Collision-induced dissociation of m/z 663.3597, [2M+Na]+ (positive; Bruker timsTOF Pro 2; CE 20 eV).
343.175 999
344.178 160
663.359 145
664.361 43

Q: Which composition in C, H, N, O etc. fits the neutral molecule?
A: C16H24N4O3
